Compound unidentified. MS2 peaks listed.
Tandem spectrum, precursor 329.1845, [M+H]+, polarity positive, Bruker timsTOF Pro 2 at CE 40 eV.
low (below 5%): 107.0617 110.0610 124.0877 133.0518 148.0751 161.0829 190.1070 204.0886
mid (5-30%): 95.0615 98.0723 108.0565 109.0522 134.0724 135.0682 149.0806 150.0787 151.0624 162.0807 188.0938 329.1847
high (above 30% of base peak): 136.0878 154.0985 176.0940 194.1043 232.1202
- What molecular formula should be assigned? C15H20N8O
- Can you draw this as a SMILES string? Cc1cc(N2CCOC(Cn3nc(C)nc3C)C2)n2ncnc2n1
